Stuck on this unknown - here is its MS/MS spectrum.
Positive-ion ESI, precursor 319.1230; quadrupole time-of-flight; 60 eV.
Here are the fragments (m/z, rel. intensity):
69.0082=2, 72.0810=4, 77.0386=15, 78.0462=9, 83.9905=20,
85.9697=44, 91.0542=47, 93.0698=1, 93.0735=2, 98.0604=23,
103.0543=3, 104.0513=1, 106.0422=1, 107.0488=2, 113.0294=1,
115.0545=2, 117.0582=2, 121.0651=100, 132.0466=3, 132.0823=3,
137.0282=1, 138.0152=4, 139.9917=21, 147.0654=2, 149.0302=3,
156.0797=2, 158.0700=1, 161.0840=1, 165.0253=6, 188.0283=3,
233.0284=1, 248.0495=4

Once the [M+H]+ adduct is accounted for, M = 319.1230 - 1.0073 = 318.1157 Da.
Filtering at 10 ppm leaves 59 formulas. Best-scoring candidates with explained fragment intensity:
C12H19FN4O3S -1.5 ppm, 99%
C15H18N4O2S +2.1 ppm, 100%
C13H23N2O3PS -3.1 ppm, 98%
Parsimony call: C15H18N4O2S (+2.1 ppm, RDBE 9) beats C12H19FN4O3S, which covers the fragments equally but needs more heteroatom kinds.
Main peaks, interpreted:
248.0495 C11H10N3O2S+, loss of pyrrolidine (C4H9N)
139.9917 C4H2N3OS+, loss of C11H17NO
121.0651 C8H9O+, loss of C7H10N4OS
98.0604 C5H8NO+, loss of C10H11N3OS
91.0542 C7H7+, loss of C8H12N4O2S; benzyl/tropylium
83.9905 C3H2NS+, loss of C12H17N3O2
78.0462 C6H6+, loss of C9H13N4O2S
77.0386 C6H5+, loss of C9H14N4O2S; phenyl
72.0810 C4H10N+, loss of C11H9N3O2S
Fragment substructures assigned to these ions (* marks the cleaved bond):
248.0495 *C(=O)Nc1nnc(Cc2cccc(OC)c2)s1
139.9917 *Cc1nnc(NC(*)=O)s1
121.0651 *Cc1cccc(OC)c1
98.0604 *C(=O)N1CCCC1
The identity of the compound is COc1cccc(Cc2nnc(NC(=O)N3CCCC3)s2)c1, formula C15H18N4O2S.
